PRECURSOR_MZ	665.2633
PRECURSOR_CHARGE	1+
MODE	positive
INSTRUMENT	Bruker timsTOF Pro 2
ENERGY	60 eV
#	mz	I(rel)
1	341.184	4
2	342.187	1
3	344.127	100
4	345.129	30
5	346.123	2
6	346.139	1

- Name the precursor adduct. [2M+Na]+
- Molecular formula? C20H19NO3
- Can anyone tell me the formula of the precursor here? C40H38N2NaO6+
- Annotated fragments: 344.127 C20H19NNaO3+
